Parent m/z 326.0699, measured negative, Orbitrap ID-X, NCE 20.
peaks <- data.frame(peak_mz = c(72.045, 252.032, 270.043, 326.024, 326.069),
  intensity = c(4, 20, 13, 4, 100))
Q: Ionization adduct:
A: [M-H]-
Q: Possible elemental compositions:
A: C17H14ClN3O2 (-0.8 ppm), C12H14ClF4N3O (+3.1 ppm), C13H15FN3O4P (-3.8 ppm); 31 CHNOPSFCl formulas within 5 ppm
Q: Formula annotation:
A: C17H14ClN3O2
Q: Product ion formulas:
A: 270.043 C14H9ClN3O-
Q: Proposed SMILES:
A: CCC(=O)Nc1ccccc1-c1nc2cc(Cl)ccc2[nH]c1=O
